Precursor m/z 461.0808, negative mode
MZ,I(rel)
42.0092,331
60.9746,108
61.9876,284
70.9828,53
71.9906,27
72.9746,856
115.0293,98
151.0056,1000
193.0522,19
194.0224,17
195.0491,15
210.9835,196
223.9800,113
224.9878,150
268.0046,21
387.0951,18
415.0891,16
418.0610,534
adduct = [M-H]-
neutral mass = 462.0877
candidate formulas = C13H24Cl2F4N4O3S (-0.3 ppm), C19H19ClN6O4S (+0.8 ppm), C20H14F4N6OS (-1.1 ppm), C13H26ClF3N2O6S2 (+1.7 ppm), C19H18F4N2O5S (+1.8 ppm); 210 CHNOPSFCl formulas within 5 ppm
formula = C19H19ClN6O4S
smiles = COc1ccc(C=NNC(=O)CSc2nnnn2-c2ccc(Cl)cc2)c(OC)c1OC
instrument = Orbitrap ID-X
collision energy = stepped or merged NCE 15/20/60
